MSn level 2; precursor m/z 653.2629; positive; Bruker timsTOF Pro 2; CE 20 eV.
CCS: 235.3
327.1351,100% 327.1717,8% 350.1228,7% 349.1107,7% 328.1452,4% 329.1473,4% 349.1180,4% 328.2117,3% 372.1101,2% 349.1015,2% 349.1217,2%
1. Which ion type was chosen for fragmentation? [2M+H]+
2. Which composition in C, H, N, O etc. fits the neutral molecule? C18H18N2O4
3. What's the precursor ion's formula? C36H37N4O8+
4. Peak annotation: 327.1351 C18H19N2O4+
